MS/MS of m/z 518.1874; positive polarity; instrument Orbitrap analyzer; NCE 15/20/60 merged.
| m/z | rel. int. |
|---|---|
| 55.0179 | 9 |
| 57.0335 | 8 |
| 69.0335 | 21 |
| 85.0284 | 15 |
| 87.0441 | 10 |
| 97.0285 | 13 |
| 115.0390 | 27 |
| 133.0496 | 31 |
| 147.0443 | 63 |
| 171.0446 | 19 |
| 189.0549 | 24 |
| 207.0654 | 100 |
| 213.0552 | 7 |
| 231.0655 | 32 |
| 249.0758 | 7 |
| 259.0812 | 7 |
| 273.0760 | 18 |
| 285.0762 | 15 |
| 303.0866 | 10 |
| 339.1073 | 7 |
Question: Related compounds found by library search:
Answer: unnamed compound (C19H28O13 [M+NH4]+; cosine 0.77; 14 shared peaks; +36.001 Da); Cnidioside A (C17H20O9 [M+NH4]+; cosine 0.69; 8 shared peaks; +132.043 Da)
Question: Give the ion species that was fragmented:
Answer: [M+NH4]+
Question: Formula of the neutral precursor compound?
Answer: C22H28O13
Question: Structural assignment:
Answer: O=C(O)CCc1cc2ccoc2cc1OC1OC(COC2OCC(O)(CO)C2O)C(O)C(O)C1O
